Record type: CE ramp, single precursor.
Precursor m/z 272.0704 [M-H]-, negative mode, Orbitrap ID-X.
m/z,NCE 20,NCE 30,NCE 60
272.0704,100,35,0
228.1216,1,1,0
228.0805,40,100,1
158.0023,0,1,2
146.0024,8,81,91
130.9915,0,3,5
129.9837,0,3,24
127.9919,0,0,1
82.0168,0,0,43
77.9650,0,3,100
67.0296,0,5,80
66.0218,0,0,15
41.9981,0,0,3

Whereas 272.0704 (C10H14N3O4S-) is the most intense fragment under gentle conditions, 77.9650 (NO2S-) prevails under harsh ones.
Q: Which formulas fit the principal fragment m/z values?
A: 228.0805 C9H14N3O2S-, 146.0024 C3H4N3O2S-, 129.9837 C3H2N2O2S-, 77.9650 NO2S-, 67.0296 C3H3N2-, 66.0218 C3H2N2-
Q: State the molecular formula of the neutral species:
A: C10H15N3O4S
Q: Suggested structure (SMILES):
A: CCC1(C(=O)O)CCN(S(=O)(=O)c2cnc[nH]2)C1
Q: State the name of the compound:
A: 3-ethyl-1-(1H-imidazole-4-sulfonyl)pyrrolidine-3-carboxylic acid
